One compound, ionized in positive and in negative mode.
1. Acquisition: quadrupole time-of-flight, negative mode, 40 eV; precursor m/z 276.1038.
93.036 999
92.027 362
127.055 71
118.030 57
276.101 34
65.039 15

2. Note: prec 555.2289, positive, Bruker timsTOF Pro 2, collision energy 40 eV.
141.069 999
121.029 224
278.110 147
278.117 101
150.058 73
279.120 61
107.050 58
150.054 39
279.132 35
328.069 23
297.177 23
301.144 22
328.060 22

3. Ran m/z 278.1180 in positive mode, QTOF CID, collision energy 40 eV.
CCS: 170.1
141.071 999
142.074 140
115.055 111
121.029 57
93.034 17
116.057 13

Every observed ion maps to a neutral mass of 277.1111 from 276.1038 as [M-H]-; 277.1108 from 555.2289 as [2M+H]+; 277.1107 from 278.1180 as [M+H]+.
FORMULA	C18H15NO2
FRAGMENTS	from the [2M+H]+ precursor, 278.117 C18H16NO2+; 150.054 C8H8NO2+; 141.069 C11H9+; 121.029 C7H5O2+; 107.050 C7H7O+
SMILES	O=C(NCc1ccc2ccccc2c1)c1cccc(O)c1
